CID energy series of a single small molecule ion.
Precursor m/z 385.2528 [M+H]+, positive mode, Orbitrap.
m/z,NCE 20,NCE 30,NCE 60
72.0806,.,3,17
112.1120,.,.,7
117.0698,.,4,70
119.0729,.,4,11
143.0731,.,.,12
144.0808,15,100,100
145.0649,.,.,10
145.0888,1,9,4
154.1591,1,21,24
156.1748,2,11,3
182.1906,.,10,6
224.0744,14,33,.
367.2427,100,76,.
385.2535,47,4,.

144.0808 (C10H10N+) becomes the base peak at high energy, while 367.2427 (C20H35N2O2S+) holds that role at low energy.
Fragments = 367.2427 C20H35N2O2S+, 224.0744 C11H14NO2S+, 182.1906 C12H24N+, 156.1748 C10H22N+, 154.1591 C10H20N+, 144.0808 C10H10N+, 143.0731 C10H9N+, 119.0729 C8H9N+
Formula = C20H36N2O3S
Class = Benzene and substituted derivatives / Phenylbutylamines
Name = Ibutilide
Smiles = CCCCCCCN(CC)CCCC(O)c1ccc(NS(C)(=O)=O)cc1
